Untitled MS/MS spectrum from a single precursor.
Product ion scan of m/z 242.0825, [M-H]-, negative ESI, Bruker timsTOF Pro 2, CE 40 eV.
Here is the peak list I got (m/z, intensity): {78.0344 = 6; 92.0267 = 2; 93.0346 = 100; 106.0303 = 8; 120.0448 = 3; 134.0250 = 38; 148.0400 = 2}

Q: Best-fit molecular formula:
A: C14H13NO3
Q: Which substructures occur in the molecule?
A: phenol, carbamate, benzene ring
Q: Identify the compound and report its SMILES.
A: CN(C(=O)Oc1ccccc1)c1ccc(O)cc1
Q: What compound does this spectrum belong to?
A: phenyl N-(4-hydroxyphenyl)-N-methylcarbamate
